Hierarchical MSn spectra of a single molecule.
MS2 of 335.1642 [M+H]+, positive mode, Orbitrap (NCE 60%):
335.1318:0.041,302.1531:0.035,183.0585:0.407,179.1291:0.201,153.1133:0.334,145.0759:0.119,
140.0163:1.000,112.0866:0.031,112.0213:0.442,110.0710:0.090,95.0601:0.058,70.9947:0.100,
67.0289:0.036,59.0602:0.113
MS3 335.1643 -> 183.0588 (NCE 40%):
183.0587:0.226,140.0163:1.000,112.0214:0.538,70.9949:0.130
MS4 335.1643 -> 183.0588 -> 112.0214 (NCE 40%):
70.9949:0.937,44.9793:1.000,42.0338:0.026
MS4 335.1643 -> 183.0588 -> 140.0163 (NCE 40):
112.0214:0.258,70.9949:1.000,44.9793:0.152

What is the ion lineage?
C15H23N6OS+ -(C7H12N4)-> C8H11N2OS+ -(C3H5NO)-> C5H6NS+
C15H23N6OS+ -(C7H12N4)-> C8H11N2OS+ -(C2H5N)-> C6H6NOS+
Formula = C15H22N6OS
Smiles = CCNc1cc(NCCNC(=O)c2sc(C)nc2C)nc(C)n1
